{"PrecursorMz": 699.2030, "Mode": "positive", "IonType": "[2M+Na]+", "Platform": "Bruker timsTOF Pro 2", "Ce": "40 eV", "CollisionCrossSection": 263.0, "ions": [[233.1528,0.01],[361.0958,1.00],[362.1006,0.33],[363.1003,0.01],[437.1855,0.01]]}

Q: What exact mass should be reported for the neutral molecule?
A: 338.1067
Q: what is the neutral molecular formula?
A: C19H15FN2O3
Q: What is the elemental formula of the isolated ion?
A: C38H30F2N4NaO6+
